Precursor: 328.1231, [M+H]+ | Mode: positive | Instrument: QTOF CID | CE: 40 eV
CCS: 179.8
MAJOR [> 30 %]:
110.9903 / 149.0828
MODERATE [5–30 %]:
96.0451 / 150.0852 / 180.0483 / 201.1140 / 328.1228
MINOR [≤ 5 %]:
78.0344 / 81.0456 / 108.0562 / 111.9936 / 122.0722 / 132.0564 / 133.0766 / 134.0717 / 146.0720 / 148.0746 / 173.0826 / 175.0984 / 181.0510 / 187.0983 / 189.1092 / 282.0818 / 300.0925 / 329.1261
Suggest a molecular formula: C16H17N5OS
Structure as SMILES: Cc1cn2nc(NC3CCN(C(=O)c4cccs4)C3)ccc2n1
Molecule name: N-{2-methylimidazo[1,2-b]pyridazin-6-yl}-1-(thiophene-2-carbonyl)pyrrolidin-3-amine
